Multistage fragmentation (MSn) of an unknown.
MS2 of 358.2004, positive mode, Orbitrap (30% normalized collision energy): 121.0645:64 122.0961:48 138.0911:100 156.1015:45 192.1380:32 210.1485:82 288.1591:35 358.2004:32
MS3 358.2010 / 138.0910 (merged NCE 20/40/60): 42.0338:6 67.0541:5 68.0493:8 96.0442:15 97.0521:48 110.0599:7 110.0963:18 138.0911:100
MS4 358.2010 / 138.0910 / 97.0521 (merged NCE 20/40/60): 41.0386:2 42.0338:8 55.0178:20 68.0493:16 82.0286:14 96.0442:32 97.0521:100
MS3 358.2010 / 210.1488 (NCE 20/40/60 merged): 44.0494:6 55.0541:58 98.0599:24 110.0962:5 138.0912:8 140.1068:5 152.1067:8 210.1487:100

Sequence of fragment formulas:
C21H28NO4+, minus C13H16O3 gives C8H12NO+, minus C3H5 gives C5H7NO+
C21H28NO4+, minus C9H8O2 gives C12H20NO2+
Adduct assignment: [M]+
Formula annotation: C21H28NO4+
Chemical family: Beta hydroxy acids and derivatives
Assigned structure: C[N+]1(CC2CC2)C2CC(OC(=O)C(CO)c3ccccc3)CC1C1OC12
What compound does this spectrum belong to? cimetropium
